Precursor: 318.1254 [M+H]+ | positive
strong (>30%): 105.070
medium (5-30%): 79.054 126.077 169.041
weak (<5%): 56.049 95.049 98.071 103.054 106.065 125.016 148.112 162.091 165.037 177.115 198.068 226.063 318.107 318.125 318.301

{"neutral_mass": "317.1183", "candidate_formulas": "C18H20ClNO2 (-0.4 ppm), C9H22ClFN5O2P (-0.8 ppm), C13H20ClF4NO (+3.7 ppm), C15H21ClFNO3 (-4.0 ppm); 23 CHNOPSFCl formulas within 5 ppm", "formula": "C18H20ClNO2", "fragments": "169.041 C9H10ClO+; 105.070 C8H9+; 79.054 C6H7+", "smiles": "Cc1ccc(CNC(=O)C(C)Oc2ccc(Cl)cc2C)cc1", "instrument": "Orbitrap ID-X", "collision_energy": "merged NCE 20/30/60"}
